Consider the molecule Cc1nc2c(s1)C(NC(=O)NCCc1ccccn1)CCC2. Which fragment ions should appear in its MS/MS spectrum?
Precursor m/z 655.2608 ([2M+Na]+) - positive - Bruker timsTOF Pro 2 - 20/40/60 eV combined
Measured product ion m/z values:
**over 30%** 339.1259 [C16H20N4NaOS+]
**5 to 30%** 145.0769
**up to 5%** 191.0620 [C8H12N2NaS+]
